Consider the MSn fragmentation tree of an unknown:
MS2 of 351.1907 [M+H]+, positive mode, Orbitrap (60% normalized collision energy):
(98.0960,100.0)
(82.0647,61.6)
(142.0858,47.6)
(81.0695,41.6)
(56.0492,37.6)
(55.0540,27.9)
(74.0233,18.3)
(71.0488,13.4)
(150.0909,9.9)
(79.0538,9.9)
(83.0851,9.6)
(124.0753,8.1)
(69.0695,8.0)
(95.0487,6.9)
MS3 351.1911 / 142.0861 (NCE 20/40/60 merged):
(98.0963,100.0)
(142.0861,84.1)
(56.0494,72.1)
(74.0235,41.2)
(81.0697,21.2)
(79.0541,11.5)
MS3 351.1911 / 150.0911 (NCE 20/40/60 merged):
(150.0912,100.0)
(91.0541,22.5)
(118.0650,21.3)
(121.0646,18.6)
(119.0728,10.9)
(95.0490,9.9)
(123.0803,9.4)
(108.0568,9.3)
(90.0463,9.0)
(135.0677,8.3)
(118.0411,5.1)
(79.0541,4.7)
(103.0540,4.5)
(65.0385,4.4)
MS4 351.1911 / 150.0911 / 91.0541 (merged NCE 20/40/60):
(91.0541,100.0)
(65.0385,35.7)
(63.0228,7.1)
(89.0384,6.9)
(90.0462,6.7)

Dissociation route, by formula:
C18H27N2O5+, minus C11H15NO3 gives C7H12NO2+
C18H27N2O5+, minus C9H15NO4 gives C9H12NO+, minus C2H5NO gives C7H7+
Formula: C18H26N2O5
Smiles: COc1cccc(C(CNC(=O)N2CCC(C)(C(=O)O)CC2)OC)c1
